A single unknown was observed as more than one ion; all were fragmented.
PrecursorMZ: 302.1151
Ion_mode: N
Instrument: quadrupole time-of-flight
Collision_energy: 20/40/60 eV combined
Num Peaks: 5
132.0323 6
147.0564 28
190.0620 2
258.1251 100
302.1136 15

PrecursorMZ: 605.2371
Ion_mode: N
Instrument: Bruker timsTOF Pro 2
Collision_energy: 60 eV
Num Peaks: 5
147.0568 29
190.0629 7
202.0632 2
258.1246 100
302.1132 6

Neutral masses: 303.1224 from 302.1151 as [M-H]-, 303.1222 from 605.2371 as [2M-H]-.
What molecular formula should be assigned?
C15H17N3O4
Annotated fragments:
from the [2M-H]- precursor, 302.1132 C15H16N3O4-, 258.1246 C14H16N3O2-, 190.0629 C9H8N3O2-, 147.0568 C8H7N2O-
Structure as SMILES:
Cn1c(=O)[nH]c2ccc(C(=O)N3CCCC3CC(=O)O)cc21
What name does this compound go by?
2-[1-(3-methyl-2-oxo-2,3-dihydro-1H-1,3-benzodiazole-5-carbonyl)pyrrolidin-2-yl]acetic acid
